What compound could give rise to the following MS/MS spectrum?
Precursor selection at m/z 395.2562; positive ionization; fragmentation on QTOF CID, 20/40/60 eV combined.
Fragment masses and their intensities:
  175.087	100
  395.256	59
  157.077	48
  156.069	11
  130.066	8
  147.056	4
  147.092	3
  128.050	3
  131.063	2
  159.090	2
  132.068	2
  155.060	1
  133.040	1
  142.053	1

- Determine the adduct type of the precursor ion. [M+H]+
- What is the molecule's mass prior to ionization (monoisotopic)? 394.2481
- Precursor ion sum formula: C22H31N6O+
- Major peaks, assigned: 175.087 C10H11N2O+, 157.077 C10H9N2+, 156.069 C10H8N2+, 147.056 C8H7N2O+, 130.066 C9H8N+
- State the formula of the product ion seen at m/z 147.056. C8H7N2O+
- Proposed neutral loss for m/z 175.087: C12H20N4
- What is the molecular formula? C22H30N6O
- Degrees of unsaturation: 11
- What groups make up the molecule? amide; aniline nitrogen; pyridine; piperazine; pyrrolidine; pyrimidine
- Output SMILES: Cc1cc(N2CCN(C(=O)c3cccnc3N3CCCC3)CC2)nc(C(C)C)n1
